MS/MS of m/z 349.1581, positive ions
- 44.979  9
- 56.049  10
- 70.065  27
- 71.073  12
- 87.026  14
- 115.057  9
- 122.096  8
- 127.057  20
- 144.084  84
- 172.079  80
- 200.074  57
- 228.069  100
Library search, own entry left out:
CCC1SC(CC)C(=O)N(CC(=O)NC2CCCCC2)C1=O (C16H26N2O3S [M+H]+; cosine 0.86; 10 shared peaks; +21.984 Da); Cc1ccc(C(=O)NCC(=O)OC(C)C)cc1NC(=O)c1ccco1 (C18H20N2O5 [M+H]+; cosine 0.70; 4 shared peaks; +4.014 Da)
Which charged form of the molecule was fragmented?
[M+H]+
Deduce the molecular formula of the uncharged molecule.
C18H24N2O3S
Best-matching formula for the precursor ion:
C18H25N2O3S+
Canonical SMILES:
CCC1SC(CC)C(=O)N(CC(=O)Nc2cccc(C)c2C)C1=O
Instrument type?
Orbitrap ID-X, MSn scans merged into one pseudo-MS2
Energy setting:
NCE 15/20/40/60 merged
